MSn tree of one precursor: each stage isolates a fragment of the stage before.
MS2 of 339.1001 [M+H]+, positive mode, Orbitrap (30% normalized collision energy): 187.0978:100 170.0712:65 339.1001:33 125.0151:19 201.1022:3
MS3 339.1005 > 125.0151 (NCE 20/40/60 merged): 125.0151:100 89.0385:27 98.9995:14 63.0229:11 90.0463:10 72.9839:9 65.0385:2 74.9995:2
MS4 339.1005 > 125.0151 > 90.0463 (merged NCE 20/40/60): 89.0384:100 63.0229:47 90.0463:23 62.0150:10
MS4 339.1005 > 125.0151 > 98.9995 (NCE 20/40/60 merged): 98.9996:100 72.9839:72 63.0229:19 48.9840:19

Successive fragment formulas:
C18H16ClN4O+ -(C11H10N4O)-> C7H6Cl+ -(Cl)-> C7H6+
C18H16ClN4O+ -(C11H10N4O)-> C7H6Cl+ -(C2H2)-> C5H4Cl+
Q: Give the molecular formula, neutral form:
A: C18H15ClN4O
Q: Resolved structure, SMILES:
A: O=C(Cc1ccc(Cl)cc1)NCc1nccnc1-c1cccnc1
